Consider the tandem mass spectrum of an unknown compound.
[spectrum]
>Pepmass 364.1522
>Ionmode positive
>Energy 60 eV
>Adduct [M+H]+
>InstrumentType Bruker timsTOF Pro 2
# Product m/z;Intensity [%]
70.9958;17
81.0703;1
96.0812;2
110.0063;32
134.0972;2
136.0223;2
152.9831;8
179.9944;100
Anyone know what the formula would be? C18H25N3OS2. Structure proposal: CCCNC(=O)C1(NCc2csc(-c3ccsc3)n2)CCCCC1. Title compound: N-propyl-1-({[2-(thiophen-3-yl)-1,3-thiazol-4-yl]methyl}amino)cyclohexane-1-carboxamide.
